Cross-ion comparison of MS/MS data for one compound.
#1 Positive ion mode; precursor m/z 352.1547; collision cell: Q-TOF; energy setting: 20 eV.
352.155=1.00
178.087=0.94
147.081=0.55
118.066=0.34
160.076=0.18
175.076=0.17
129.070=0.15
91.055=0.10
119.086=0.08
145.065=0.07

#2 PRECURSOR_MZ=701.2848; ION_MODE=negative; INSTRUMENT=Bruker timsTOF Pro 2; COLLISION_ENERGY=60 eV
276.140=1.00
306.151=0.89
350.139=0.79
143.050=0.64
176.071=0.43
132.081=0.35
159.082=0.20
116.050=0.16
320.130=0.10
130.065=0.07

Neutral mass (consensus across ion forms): 351.1474 from 352.1547 as [M+H]+; 351.1460 from 701.2848 as [2M-H]-
FORMULA: C21H21NO4
FRAGMENTS: from the [2M-H]- precursor, 350.139 C21H20NO4-; 306.151 C20H20NO2-; 276.140 C19H18NO-; 176.071 C10H10NO2-; 143.050 C10H7O-
SMILES: O=C(O)CC1CN(C(=O)C2COCC2c2ccccc2)c2ccccc21
